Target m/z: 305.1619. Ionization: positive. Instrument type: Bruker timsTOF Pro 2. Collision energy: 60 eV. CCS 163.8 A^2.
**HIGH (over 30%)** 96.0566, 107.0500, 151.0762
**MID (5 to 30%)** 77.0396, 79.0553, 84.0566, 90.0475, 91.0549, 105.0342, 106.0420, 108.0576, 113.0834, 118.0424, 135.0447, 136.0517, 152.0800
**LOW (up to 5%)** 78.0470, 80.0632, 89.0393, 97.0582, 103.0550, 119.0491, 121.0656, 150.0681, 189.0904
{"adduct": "[M+H]+", "candidate_formulas": "C14H25ClN2O3 (-2.5 ppm), C15H20N4O3 (+3.6 ppm), C11H24F3N2O2P (+6.2 ppm), C9H21N8O2P (+7.0 ppm), C10H20F4N4O2 (+7.8 ppm); 22 CHNOPSFCl formulas within 10 ppm", "formula": "C15H20N4O3", "precursor_ion": "C15H21N4O3+", "fragments": "151.0762 C9H11O2+, 107.0500 C7H7O+, 96.0566 C4H6N3+", "groups": "amide; methoxy; benzene ring", "smiles": "COc1ccc(CCC(=O)NCc2n[nH]c(C)n2)cc1OC"}
